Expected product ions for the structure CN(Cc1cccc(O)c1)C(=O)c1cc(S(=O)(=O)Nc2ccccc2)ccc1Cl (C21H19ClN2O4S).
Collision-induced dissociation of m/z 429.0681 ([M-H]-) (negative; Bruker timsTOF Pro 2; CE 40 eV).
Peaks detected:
**STRONG [> 30 %]** 237.0800,429.0699 [C21H18ClN2O4S-]
**MEDIUM [5–30 %]** 92.0514 [C6H6N-],230.0282 [C12H8NO2S-],264.9967,329.1299,393.0920 [C21H17N2O4S-]
**WEAK [≤ 5 %]** 323.0255 [C14H12ClN2O3S-]
